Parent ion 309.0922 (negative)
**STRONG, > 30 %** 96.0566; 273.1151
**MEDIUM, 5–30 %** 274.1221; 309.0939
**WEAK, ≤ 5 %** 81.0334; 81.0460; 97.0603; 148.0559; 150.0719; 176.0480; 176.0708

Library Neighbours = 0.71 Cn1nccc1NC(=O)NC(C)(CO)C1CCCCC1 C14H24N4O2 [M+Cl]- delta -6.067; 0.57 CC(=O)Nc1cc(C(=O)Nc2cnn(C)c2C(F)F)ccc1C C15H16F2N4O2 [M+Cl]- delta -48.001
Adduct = [M+Cl]-
Formula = C14H15FN4O
Fragments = 273.1151 C14H14FN4O-, 150.0719 C9H9FN-, 96.0566 C4H6N3-, 81.0460 C4H5N2-
Neutral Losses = ClH (hydrogen chloride) to 273.1151
Smiles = Cn1nccc1NC(=O)NC1CC1c1ccc(F)cc1
Instrument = Bruker timsTOF Pro 2
Collision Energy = 20 eV
Ccs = 176.1
